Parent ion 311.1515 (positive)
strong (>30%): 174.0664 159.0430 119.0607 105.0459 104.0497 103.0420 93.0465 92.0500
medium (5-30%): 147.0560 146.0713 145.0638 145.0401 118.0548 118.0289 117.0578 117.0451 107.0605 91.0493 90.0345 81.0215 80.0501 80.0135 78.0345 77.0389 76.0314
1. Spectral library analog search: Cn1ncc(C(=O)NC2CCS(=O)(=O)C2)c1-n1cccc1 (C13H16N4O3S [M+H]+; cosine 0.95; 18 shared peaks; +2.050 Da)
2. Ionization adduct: [M+H]+
3. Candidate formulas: C14H19FN4O3 (+0.3 ppm), C17H18N4O2 (+4.0 ppm), C9H22N6O4S (+6.1 ppm), C12H18F4N4O (+8.2 ppm); 31 CHNOPSFCl formulas within 10 ppm
4. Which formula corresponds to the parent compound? C17H18N4O2
5. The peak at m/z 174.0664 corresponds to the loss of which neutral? C8H11NO
6. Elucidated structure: CCOc1ccc(NC(=O)c2cnn(C)c2-n2cccc2)cc1
7. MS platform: Bruker timsTOF Pro 2
8. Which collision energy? 60 eV
